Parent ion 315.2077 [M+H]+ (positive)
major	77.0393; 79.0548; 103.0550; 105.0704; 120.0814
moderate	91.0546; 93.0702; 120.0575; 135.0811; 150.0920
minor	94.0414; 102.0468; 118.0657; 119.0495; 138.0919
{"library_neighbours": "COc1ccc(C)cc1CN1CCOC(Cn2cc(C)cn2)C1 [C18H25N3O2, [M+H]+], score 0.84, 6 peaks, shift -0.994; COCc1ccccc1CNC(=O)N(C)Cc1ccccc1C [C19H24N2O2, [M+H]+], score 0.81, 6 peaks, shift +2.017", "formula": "C19H26N2O2", "fragments": "135.0811 C9H11O+; 120.0814 C8H10N+; 105.0704 C8H9+; 103.0550 C8H7+; 93.0702 C7H9+; 91.0546 C7H7+; 79.0548 C6H7+; 77.0393 C6H5+", "groups": "methoxy; tertiary amine; benzene ring; pyridine", "smiles": "COc1ccccc1C(C)N(C)Cc1ncc(C)c(OC)c1C", "name": "[(4-methoxy-3,5-dimethylpyridin-2-yl)methyl][1-(2-methoxyphenyl)ethyl]methylamine", "instrument": "Bruker timsTOF Pro 2", "collision_energy": "60 eV", "ccs": "175.6"}
